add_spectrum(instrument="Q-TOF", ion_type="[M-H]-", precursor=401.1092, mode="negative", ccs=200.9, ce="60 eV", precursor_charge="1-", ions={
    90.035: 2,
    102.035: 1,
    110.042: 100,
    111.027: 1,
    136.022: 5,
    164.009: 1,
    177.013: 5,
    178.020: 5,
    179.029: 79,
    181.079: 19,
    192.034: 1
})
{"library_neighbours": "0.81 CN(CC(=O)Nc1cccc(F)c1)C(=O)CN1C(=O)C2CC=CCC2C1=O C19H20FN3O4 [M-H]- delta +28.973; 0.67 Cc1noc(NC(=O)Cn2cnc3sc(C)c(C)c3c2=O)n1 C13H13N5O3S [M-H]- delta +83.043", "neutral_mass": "402.1162", "formula": "C19H19FN4O3S", "fragments": "181.079 C9H10FN2O-; 179.029 C8H7N2OS-; 178.020 C8H6N2OS-; 177.013 C8H5N2OS-; 110.042 C6H5FN-", "smiles": "n1(CC(=O)N(C)CC(=O)Nc2ccc(F)cc2)cnc2sc(C)c(C)c2c1=O"}
